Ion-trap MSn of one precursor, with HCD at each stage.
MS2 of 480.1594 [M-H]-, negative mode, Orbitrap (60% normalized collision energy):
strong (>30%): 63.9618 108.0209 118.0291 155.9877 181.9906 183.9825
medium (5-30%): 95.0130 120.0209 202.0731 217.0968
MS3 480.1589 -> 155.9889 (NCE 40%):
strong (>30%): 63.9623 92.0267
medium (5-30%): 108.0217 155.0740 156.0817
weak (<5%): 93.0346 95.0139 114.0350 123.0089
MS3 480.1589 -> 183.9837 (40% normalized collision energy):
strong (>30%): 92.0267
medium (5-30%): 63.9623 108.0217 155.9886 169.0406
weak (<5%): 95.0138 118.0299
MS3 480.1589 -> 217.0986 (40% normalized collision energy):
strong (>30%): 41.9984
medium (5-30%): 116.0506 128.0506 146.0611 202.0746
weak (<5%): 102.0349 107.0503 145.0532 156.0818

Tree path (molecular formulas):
C25H26N3O5S- -(C13H13NO3S)-> C12H13N2O2-
formula: C25H27N3O5S
smiles: CCc1noc(NC(C)=O)c1-c1ccc(OC)c(S(=O)(=O)N2CC=C(c3ccccc3)CC2)c1
name: N-(3-ETHYL-4-{4-METHOXY-3-[(4-PHENYL-1,2,3,6-TETRAHYDROPYRIDIN-1-YL)SULFONYL]PHENYL}-1,2-OXAZOL-5-YL)ACETAMIDE
